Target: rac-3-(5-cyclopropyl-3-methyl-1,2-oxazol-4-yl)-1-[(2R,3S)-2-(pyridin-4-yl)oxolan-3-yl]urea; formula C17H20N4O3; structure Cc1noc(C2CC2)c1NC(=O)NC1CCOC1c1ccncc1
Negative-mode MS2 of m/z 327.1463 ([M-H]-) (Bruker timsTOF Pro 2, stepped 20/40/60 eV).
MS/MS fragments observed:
139.0514:100 286.1202:67 96.0447:26 327.1418:9 271.0975:8 180.0789:5 179.0818:4 94.0300:3
CCS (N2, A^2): 190.8
